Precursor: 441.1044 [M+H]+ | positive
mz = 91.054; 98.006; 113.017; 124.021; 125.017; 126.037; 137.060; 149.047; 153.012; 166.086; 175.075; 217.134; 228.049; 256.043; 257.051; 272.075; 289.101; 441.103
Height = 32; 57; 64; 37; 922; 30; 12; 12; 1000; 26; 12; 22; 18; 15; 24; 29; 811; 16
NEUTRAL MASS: 440.0977
FORMULA: C21H20N4O3S2
FRAGMENTS: 289.101 C15H17N2O2S+; 153.012 C6H5N2OS+; 125.017 C5H5N2S+; 124.021 C6H6NS+; 113.017 C4H5N2S+
DIAGNOSTIC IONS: 91.054 = benzyl/tropylium
SMILES: c1cc(OC)c(OC)c(C2CC(c3cccs3)=NN2C(=O)CSc2ncccn2)c1
INSTRUMENT: Orbitrap ID-X
COLLISION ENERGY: stepped or merged NCE 15/20/60
